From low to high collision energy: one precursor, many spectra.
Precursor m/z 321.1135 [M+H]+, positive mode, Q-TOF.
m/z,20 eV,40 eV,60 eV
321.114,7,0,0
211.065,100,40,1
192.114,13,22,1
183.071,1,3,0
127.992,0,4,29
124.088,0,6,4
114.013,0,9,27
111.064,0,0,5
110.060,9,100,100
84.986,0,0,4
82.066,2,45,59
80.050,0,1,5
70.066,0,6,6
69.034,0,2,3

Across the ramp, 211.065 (C8H11N4OS+) is the base peak at the low end and 110.060 (C6H8NO+) at the high end.
FRAGMENTS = 211.065 C8H11N4OS+, 192.114 C10H14N3O+, 127.992 C3H2N3OS+, 114.013 C3H4N3S+, 110.060 C6H8NO+, 82.066 C5H8N+
FORMULA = C13H16N6O2S
SMILES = O=C(CN1CCCC1c1noc(C2CC2)n1)Nc1nncs1
